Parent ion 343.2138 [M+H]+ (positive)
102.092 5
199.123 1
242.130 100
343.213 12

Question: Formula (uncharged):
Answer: C19H26N4O2
Question: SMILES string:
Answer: O=C(NCc1nccn1CCCc1ccccc1)N1CCCC(O)C1
Question: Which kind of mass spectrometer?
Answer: Bruker timsTOF Pro 2
Question: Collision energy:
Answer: 20 eV
Question: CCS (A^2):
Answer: 182.0
